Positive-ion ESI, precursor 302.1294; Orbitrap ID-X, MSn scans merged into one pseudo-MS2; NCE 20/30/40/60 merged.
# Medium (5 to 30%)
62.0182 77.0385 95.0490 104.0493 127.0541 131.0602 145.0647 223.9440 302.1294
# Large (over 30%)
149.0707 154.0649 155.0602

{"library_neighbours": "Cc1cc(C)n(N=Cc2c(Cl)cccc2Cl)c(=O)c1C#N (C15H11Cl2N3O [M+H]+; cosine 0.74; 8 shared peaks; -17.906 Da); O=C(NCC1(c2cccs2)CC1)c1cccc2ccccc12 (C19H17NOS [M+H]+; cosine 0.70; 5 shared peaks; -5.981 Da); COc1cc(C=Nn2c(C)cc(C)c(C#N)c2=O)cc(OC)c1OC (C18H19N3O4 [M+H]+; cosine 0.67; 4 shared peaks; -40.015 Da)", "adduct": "[M+H]+", "candidate_formulas": "C19H15N3O (+2.0 ppm), C9H13F2N9O (+3.4 ppm), C17H20NO2P (-3.5 ppm); 19 CHNOPSFCl formulas within 5 ppm", "formula": "C19H15N3O", "smiles": "Cc1cc(C)n(N=Cc2ccc3ccccc3c2)c(=O)c1C#N"}
